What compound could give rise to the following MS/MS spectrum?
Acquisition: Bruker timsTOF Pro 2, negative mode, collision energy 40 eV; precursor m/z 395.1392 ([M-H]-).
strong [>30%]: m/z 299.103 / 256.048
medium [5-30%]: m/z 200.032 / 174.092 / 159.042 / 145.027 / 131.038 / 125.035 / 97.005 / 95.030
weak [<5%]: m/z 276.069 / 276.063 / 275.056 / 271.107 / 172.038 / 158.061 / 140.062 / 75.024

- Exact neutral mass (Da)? 396.1461
- Precursor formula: C20H19F4N2O2-
- Fragment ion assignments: 299.103 C14H14F3N2O2-, 256.048 C11H7F3N2O2-, 200.032 C9H5F3NO-, 159.042 C8H6F3-, 145.027 C7H4F3-, 131.038 C8H5NO-, 95.030 C6H4F-, 75.024 C6H3-
- Composition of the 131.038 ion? C8H5NO-
- m/z 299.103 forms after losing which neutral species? C6H5F
- Suggest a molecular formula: C20H20F4N2O2
- What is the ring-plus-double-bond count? 10
- Functional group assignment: amide, benzene ring, trifluoromethyl, aryl fluoride
- SMILES: CC(C)C(NC(=O)c1ccccc1F)C(=O)NCc1cccc(C(F)(F)F)c1
